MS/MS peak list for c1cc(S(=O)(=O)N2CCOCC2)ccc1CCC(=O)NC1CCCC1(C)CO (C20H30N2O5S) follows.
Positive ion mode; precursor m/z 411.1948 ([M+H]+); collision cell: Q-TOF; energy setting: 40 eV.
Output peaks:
(67.0545,5) C5H7+|(86.0601,8) C4H8NO+|(93.0701,4) C7H9+|(95.0858,91) C7H11+|(112.1124,100) C7H14N+|(130.1227,5) C7H16NO+|(131.0499,5) C9H7O+|(148.0761,13) C9H10NO+|(176.0824,7)|(176.1074,4) C11H14NO+|(190.1226,4) C12H16NO+|(195.0111,3) C9H7O3S+|(212.0382,10) C9H10NO3S+|(254.0851,5) C12H16NO3S+|(282.0792,13) C13H16NO4S+|(299.1060,3) C13H19N2O4S+
CCS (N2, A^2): 194.4
